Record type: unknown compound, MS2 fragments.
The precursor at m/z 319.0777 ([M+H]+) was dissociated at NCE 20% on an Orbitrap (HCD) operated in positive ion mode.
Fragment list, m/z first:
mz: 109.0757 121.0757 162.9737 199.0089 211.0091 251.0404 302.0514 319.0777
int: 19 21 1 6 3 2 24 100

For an [M+H]+ ion, the uncharged species has mass 319.0777 - 1.0073 = 318.0704 Da.
Of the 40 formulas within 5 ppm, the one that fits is C15H15ClN4S (-0.5 ppm, RDBE 10).
The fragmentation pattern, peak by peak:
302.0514 C15H13ClN3S+, loss of ammonia (H3N)
211.0091 C9H8ClN2S+, loss of C6H8N2
199.0089 C8H8ClN2S+, loss of C7H8N2
121.0757 C7H9N2+, loss of C8H7ClN2S
109.0757 C6H9N2+, loss of C9H7ClN2S
Fragment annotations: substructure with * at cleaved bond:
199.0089 *N(*)c1nc2c(C)ccc(Cl)c2s1
121.0757 *CC(C*)Cn1ccnc1
The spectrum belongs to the C15H15ClN4S compound Cc1ccc(Cl)c2sc(N3CC(Cn4ccnc4)C3)nc12.
Isomeric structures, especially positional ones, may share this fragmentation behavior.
